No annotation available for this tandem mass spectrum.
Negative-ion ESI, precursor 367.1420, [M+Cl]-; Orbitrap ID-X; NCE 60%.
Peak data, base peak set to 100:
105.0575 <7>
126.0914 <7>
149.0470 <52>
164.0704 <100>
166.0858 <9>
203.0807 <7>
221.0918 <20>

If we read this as [M+Cl]-, the neutral should be 367.1420 - 34.9694 = 332.1726 Da.
With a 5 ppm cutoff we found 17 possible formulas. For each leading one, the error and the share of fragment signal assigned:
C12H25N6O3P +0.1 ppm, 87%
C11H21FN8O3 +1.6 ppm, 87%
C18H24N2O4 -3.0 ppm, 100%
The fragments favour C18H24N2O4 (-3.0 ppm; RDBE 8).
With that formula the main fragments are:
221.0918 C11H13N2O3-, loss of C7H11ClO
203.0807 C11H11N2O2-, loss of C7H13ClO2
166.0858 C9H12NO2-, loss of C9H12ClNO2
164.0704 C9H10NO2-, loss of C9H14ClNO2
149.0470 C8H7NO2-, loss of C10H17ClNO2
126.0914 C7H12NO-, loss of C11H12ClNO3
105.0575 C7H7N-, loss of C11H17ClNO4
Structural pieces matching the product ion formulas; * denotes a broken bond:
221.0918 *NCC(=O)Nc1ccc(C(=O)OC)cc1C
164.0704 *Nc1ccc(C(=O)OC)cc1C
126.0914 *NC(=O)C1CCCCC1
105.0575 *Nc1ccc(*)cc1C
Candidate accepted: COC(=O)c1ccc(NC(=O)CNC(=O)C2CCCCC2)c(C)c1, C18H24N2O4.
